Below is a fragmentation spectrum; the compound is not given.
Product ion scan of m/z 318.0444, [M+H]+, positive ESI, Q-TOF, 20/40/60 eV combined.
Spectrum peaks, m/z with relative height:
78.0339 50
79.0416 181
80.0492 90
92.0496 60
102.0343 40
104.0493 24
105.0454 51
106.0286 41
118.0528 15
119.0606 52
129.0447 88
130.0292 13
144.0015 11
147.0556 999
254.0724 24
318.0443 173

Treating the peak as [M+H]+ leaves a neutral of 318.0444 - 1.0073 = 317.0371 Da.
Filtering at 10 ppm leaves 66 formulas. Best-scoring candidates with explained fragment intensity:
C16H13ClNO2P -0.4 ppm, 100%
C15H9ClFN3O2 +1.2 ppm, 100%
C14H9FN3O3P +1.8 ppm, 100%
C11H10F2N3O4P -1.8 ppm, 100%
C17H8N3O2P +5.4 ppm, 100%
Candidates C15H9ClFN3O2 and C17H8N3O2P explain the spectrum equally; C15H9ClFN3O2 is correct (+1.2 ppm, RDBE 12).
Diagnostic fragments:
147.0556 C8H7N2O+, loss of C7H3ClFNO
129.0447 C8H5N2+, loss of C7H5ClFNO2
92.0496 C6H6N+, loss of C9H4ClFN2O2
80.0492 C5H6N+, loss of C10H4ClFN2O2
79.0416 C5H5N+, loss of C10H5ClFN2O2
Substructure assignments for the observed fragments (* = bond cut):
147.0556 *c1cc(-c2cccnc2)on1
80.0492 *c1cccnc1
79.0416 *c1cccnc1
The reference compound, O=C(Nc1ccc(F)c(Cl)c1)c1cc(-c2cccnc2)on1, has the formula C15H9ClFN3O2.
